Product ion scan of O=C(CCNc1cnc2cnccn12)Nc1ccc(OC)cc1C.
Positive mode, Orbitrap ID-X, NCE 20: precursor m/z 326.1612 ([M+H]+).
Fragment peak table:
strong (>30%): 326.1613 [C17H20N5O2+]
medium (5-30%): 108.0556 147.0666 [C7H7N4+]
weak (<5%): 180.1022 [C10H14NO2+] 189.0772 [C9H9N4O+] 219.1132
